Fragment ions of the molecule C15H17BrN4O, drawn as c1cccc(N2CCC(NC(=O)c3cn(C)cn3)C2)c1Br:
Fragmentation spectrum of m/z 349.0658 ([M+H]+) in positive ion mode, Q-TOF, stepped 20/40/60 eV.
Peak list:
# MAJOR [over 30%]
109.0405 [C5H5N2O+], 224.0075 [C10H11BrN+], 349.0661 [C15H18BrN4O+]
# MODERATE [5 to 30%]
130.0654 [C9H8N+], 144.0816 [C10H10N+], 145.0892 [C10H11N+], 154.9496 [C6H4Br+], 181.9606 [C7H5BrN+], 183.9763 [C7H7BrN+]
# MINOR [up to 5%]
81.0456 [C4H5N2+], 104.0503 [C7H6N+], 105.0575 [C7H7N+], 108.0562 [C5H6N3+], 117.0581 [C8H7N+], 166.0980 [C8H12N3O+], 221.9914 [C10H9BrN+]
CCS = 169.3
